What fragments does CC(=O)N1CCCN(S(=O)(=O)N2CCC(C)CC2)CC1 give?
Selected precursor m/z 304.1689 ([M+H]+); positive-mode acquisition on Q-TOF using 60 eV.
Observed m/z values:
100.1123 / 100 C6H14N+; 98.0841 / 78 C5H10N2+; 99.0922 / 48 C5H11N2+; 163.0549 / 43; 82.0655 / 34 C5H8N+; 70.0657 / 28 C4H8N+; 98.0972 / 22 C6H12N+; 97.0763 / 17 C5H9N2+; 71.0611 / 14 C3H7N2+; 68.0498 / 12 C4H6N+; 69.0452 / 10 C3H5N2+; 84.0812 / 6 C5H10N+; 84.0684 / 5 C4H8N2+; 69.0696 / 3 C5H9+; 80.0496 / 3 C5H6N+; 83.0617 / 3 C4H7N2+; 165.0505 / 2; 67.0420 / 2 C4H5N+
Collision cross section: 166.8
